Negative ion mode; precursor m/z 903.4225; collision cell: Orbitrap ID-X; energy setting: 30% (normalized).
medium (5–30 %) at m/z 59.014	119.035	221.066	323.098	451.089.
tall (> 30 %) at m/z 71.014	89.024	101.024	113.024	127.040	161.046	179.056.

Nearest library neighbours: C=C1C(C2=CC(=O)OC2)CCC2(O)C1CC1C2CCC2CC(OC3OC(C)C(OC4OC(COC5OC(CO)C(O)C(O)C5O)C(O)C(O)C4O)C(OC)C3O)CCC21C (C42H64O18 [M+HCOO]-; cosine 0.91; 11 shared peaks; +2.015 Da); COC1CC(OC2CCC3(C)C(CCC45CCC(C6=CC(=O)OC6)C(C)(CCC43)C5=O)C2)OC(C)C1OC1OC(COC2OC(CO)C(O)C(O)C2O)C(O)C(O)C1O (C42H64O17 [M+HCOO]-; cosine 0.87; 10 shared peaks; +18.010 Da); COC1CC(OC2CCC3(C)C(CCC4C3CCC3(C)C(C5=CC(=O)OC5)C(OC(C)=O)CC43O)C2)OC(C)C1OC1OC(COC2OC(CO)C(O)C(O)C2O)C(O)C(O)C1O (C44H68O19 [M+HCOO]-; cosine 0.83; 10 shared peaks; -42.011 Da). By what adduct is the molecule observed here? [M+HCOO]-. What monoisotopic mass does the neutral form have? 858.4249. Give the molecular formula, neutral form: C42H66O18. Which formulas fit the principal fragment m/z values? 161.046 C6H9O5-; 127.040 C6H7O3-; 101.024 C4H5O3-. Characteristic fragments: 113.024 = hexuronic-acid or hexose ring fragment; 59.014 = acetate or sugar cross-ring ion. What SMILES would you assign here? COC1CC(OC2CCC3(C)C(CCC4C3CCC3(C)C(C5=CC(=O)OC5)C(O)CC43O)C2)OC(C)C1OC1OC(COC2OC(CO)C(O)C(O)C2O)C(O)C(O)C1O.
